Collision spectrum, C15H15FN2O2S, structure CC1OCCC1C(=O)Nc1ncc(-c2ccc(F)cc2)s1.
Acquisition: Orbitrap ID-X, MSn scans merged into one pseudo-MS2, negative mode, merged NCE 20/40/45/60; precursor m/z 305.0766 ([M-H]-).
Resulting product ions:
1) '153.0668','1.00'
2) '305.0759','0.83' C15H14FN2O2S-
3) '159.0363','0.24'
4) '165.0054','0.21'
5) '192.0162','0.21' C9H5FN2S-
6) '41.0144','0.14'
7) '193.0237','0.09' C9H6FN2S-
8) '68.0016','0.09'
9) '40.0066','0.07'
10) '79.9806','0.04'
11) '85.0294','0.03' C4H5O2-
12) '67.0300','0.03'
13) '166.0130','0.03'
14) '57.0344','0.02' C3H5O-
